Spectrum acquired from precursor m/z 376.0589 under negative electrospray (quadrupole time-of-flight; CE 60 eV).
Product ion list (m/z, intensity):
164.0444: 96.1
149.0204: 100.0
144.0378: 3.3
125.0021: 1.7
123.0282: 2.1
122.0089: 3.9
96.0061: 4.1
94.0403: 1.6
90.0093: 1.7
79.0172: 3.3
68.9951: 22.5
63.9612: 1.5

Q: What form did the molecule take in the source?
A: [M-H]-
Q: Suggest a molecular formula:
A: C14H14F3N3O4S
Q: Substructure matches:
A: carboxylic acid, aniline nitrogen, sulfonamide, benzene ring, pyrazole, trifluoromethyl
Q: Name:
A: 3,4-dimethyl-5-{[1-methyl-3-(trifluoromethyl)-1H-pyrazol-4-yl]sulfamoyl}benzoic acid
Q: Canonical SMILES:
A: Cc1cc(C(=O)O)cc(S(=O)(=O)Nc2cn(C)nc2C(F)(F)F)c1C
